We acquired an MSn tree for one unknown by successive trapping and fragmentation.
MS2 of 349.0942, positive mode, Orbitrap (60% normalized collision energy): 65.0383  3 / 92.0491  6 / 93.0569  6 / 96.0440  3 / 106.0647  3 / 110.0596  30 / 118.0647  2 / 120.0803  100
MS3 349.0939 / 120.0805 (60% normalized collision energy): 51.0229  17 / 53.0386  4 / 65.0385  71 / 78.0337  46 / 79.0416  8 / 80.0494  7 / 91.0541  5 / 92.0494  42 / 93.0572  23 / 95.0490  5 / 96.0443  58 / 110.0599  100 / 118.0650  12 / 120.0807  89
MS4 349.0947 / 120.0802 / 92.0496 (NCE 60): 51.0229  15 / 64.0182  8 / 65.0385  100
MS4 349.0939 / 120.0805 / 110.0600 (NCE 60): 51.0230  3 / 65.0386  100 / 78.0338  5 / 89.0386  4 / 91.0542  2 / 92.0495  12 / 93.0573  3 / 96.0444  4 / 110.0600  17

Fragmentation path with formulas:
C13H16F3N4O2S+, minus C5H6F3N3O2S gives C8H10N+, minus C2H4 gives C6H6N+
Question: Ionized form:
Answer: [M+H]+
Question: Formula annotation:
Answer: C13H15F3N4O2S
Question: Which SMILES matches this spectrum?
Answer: Cn1nc(C(F)(F)F)cc1S(=O)(=O)NCCCc1ccccn1
